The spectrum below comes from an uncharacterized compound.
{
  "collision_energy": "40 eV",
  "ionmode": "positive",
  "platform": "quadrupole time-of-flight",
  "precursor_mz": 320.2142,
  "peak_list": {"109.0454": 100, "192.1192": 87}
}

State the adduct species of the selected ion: [M+H]+. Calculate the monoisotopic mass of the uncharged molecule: 319.2060. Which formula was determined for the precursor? C18H27FN3O+. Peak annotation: 192.1192 C12H15FN+; 109.0454 C7H6F+. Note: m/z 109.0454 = C7H6F+. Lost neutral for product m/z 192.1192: C6H12N2O. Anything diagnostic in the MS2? 109.0454 = fluorobenzyl. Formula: C18H26FN3O. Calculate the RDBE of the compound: 7. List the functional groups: amide; primary amine; tertiary amine; benzene ring; piperidine; aryl fluoride. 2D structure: NC1CCN(C(=O)C2CCCCN2Cc2ccc(F)cc2)CC1.
